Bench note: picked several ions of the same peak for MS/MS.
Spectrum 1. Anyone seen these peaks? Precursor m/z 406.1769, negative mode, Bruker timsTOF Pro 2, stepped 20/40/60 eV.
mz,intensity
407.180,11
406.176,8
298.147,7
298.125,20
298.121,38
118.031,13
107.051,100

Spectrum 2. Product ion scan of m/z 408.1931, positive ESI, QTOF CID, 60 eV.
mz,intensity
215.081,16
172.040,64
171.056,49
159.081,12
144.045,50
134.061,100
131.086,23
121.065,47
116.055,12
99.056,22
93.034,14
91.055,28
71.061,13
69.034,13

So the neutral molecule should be 407.1842 from 406.1769 as [M-H]-, 407.1858 from 408.1931 as [M+H]+.
Question: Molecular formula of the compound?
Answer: C23H25N3O4
Question: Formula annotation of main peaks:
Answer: from the [M+H]+ precursor, 172.040 C10H6NO2+; 171.056 C10H7N2O+; 144.045 C9H6NO+; 134.061 C8H8NO+; 121.065 C8H9O+
Question: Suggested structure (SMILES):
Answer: Cc1ccccc1OCCCC(=O)N1CCNC(=O)C1Cc1nc2ccccc2o1
Question: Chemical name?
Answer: 3-[(1,3-benzoxazol-2-yl)methyl]-4-[4-(2-methylphenoxy)butanoyl]piperazin-2-one
